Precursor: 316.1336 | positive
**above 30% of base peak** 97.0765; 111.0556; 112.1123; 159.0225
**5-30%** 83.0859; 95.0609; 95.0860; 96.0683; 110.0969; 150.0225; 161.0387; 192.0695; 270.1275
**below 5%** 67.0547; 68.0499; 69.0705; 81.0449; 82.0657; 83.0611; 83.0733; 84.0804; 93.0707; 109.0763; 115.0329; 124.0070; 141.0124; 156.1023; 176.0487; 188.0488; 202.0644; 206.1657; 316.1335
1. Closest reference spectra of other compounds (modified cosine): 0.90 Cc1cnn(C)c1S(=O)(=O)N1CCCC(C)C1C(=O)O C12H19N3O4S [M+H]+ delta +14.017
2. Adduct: [M+H]+
3. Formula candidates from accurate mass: C8H16F3N7O3 (-1.1 ppm), C13H21N3O4S (+3.3 ppm), C16H18ClN5 (+4.0 ppm); 45 CHNOPSFCl formulas within 10 ppm
4. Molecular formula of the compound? C13H21N3O4S
5. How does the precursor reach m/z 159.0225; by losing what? C8H15NO2
6. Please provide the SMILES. Cc1cnn(C)c1S(=O)(=O)N1CCCCCCC1C(=O)O
7. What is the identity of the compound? 1-[(1,4-dimethyl-1H-pyrazol-5-yl)sulfonyl]azocane-2-carboxylic acid
8. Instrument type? Bruker timsTOF Pro 2
9. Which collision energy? 40 eV
10. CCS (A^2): 166.2
